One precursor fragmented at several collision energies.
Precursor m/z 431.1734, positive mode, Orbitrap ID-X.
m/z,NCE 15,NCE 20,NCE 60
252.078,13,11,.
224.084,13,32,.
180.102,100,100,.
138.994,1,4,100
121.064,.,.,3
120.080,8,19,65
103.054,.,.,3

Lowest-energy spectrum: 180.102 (C10H14NO2+) on top. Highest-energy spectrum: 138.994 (C7H4ClO+) on top.
1. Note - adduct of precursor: [M+H]+
2. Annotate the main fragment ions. 252.078 C13H15ClNO2+; 224.084 C12H15ClNO+; 180.102 C10H14NO2+; 138.994 C7H4ClO+; 120.080 C8H10N+
3. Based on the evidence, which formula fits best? C23H27ClN2O4
4. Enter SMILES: COC(=O)C(Cc1ccccc1)NC(=O)C(CC(C)C)NC(=O)c1ccc(Cl)cc1
